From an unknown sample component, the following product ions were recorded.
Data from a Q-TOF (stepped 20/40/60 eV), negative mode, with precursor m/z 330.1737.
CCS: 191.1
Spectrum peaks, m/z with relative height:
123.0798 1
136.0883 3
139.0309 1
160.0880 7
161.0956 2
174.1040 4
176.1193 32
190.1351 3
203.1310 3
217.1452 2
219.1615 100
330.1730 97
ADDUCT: [M-H]-
FORMULA: C17H22FN5O
SMILES: CC(C)c1n[nH]c(C2CN(C(=O)c3cc(F)c[nH]3)CC2C2CC2)n1
